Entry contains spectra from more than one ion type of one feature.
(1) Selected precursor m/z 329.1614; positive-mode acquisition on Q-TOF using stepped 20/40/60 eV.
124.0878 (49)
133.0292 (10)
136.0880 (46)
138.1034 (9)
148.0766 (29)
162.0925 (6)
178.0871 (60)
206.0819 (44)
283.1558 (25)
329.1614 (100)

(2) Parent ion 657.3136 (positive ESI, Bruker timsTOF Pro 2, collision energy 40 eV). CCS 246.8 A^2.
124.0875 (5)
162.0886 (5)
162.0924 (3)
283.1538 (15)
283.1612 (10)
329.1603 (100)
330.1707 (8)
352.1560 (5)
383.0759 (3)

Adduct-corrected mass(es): 328.1541 from 329.1614 as [M+H]+; 328.1532 from 657.3136 as [2M+H]+.
Formula	C17H20N4O3
Fragments	from the [2M+H]+ precursor, 329.1603 C17H21N4O3+, 124.0875 C6H10N3+
Smiles	O=C(O)C1c2ccccc2OCCN1Cc1nnc2n1CCCC2
